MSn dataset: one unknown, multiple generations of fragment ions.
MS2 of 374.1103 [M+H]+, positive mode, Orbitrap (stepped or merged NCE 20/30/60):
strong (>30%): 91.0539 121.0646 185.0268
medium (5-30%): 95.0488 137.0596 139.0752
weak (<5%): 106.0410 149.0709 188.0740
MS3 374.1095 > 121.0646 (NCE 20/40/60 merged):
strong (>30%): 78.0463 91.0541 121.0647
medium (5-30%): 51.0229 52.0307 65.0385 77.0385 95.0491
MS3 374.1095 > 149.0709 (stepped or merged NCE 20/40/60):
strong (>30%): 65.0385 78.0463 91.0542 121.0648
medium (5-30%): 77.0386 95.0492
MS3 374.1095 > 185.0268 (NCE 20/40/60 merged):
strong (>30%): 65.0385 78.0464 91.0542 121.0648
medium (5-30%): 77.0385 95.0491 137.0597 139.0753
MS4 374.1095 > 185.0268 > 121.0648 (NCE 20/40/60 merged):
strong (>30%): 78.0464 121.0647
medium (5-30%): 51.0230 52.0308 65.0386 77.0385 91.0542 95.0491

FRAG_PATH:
C16H24NO5S2+ -(C8H15NO4S2)-> C8H9O+
C16H24NO5S2+ -(C8H15NO2S)-> C8H9O3S+ -(O2S)-> C8H9O+
Elemental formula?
C16H23NO5S2
What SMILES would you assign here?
COc1ccc(S(=O)(=O)N2CCCC3(CCS(=O)(=O)C3)C2)c(C)c1
